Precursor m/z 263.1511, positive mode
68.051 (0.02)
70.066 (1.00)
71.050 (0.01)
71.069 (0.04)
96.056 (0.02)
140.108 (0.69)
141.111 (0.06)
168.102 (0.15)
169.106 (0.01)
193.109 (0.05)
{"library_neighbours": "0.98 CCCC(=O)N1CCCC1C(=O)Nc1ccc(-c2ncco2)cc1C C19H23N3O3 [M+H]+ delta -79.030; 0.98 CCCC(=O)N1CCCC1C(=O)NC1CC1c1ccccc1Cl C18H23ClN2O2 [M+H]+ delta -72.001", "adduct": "[M+H]+", "candidate_formulas": "C13H18N4O2 (+3.2 ppm), C12H23ClN2O2 (-3.7 ppm), C10H22N4O2S (-9.6 ppm); 9 CHNOPSFCl formulas within 10 ppm", "formula": "C13H18N4O2", "precursor_ion": "C13H19N4O2+", "smiles": "CCCC(=O)N1CCCC1C(=O)Nc1cnccn1", "instrument": "Bruker timsTOF Pro 2", "collision_energy": "20/40/60 eV combined"}
